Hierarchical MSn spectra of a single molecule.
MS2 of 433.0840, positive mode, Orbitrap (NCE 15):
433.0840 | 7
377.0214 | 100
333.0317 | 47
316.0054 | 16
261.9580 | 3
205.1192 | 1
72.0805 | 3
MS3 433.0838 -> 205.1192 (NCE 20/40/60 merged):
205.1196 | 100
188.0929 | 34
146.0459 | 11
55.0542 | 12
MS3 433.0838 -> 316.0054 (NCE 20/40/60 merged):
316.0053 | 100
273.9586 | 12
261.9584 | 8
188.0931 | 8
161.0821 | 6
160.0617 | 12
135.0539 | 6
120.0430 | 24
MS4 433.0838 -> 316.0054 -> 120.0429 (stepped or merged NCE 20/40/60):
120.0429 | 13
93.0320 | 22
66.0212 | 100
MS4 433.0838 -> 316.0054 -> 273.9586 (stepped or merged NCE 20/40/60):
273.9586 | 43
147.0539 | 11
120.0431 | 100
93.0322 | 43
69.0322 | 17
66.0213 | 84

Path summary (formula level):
C14H22IN6O2+ -(C5H9IO2)-> C9H13N6+
C14H22IN6O2+ -(C5H11NO2)-> C9H11IN5+ -(C3H6)-> C6H5IN5+
1. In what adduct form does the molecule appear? [M+H]+
2. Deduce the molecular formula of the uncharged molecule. C14H21IN6O2
3. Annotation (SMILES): CC(C)(C)OC(=O)NCCCCn1nc(I)c2c(N)ncnc21
